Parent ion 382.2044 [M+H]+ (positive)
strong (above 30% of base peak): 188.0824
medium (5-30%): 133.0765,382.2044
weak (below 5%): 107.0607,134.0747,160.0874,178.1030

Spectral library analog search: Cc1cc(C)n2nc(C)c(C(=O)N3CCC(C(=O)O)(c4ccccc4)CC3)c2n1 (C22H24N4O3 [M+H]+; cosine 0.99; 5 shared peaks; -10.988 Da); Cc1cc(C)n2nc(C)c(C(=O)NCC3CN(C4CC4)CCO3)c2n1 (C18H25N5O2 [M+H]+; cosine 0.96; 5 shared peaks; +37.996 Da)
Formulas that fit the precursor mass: C13H26ClF2N9 (+0.9 ppm), C21H24FN5O (+1.7 ppm), C15H26F3N5O3 (-4.3 ppm), C16H33ClN3O3P (+6.1 ppm), C15H28F5NO4 (+8.6 ppm); 51 CHNOPSFCl formulas within 10 ppm
Determine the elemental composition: C21H24FN5O
Structural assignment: Cc1cc(C)n2nc(C)c(C(=O)NC3CCN(c4cccc(F)c4)CC3)c2n1
Instrument: Bruker timsTOF Pro 2
Which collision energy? 20/40/60 eV combined
CCS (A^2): 194.2
